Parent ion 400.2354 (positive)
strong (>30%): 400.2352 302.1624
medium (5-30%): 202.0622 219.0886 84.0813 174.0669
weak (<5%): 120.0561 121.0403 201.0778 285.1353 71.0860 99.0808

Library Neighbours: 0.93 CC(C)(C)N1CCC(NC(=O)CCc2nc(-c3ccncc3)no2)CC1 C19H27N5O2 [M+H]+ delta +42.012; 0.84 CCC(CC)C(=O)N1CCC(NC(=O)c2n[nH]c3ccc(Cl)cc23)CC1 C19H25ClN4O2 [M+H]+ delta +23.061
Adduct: [M+H]+
Neutral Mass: 399.2270
Formula: C21H29N5O3
Smiles: CCC(CC)C(=O)N1CCC(NC(=O)CCc2nc(-c3ccncc3)no2)CC1
Instrument: Bruker timsTOF Pro 2
Collision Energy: 20/40/60 eV combined
Ccs: 192.9
